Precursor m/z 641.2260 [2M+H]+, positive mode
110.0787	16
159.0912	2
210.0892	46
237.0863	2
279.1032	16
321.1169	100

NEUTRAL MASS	320.1096
FORMULA	C12H15F3N4O3
SMILES	Cc1nc(CN(C)C(=O)C2CC(=O)N(CC(F)(F)F)C2)no1
INSTRUMENT	Bruker timsTOF Pro 2
COLLISION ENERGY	40 eV
CCS	231.1
